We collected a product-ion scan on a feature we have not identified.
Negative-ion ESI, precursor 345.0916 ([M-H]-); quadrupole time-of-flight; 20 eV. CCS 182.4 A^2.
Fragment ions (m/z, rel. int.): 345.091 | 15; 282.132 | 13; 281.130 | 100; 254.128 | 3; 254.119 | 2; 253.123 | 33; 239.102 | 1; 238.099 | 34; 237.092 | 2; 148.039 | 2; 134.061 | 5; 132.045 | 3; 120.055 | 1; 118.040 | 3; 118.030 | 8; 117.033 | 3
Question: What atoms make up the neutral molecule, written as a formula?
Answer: C17H18N2O4S
Question: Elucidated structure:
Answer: o1nc(CS(=O)(=O)NCc2ccc(OC)c(C)c2)c2ccccc12
